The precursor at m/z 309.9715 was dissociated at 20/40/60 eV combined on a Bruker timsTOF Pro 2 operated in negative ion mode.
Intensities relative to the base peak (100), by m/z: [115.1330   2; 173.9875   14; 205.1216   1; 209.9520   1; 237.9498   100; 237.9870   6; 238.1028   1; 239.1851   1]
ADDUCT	[M-H]-
FORMULA	C10H11Cl2NO4S
SMILES	CN(CCC(=O)O)S(=O)(=O)c1cc(Cl)ccc1Cl
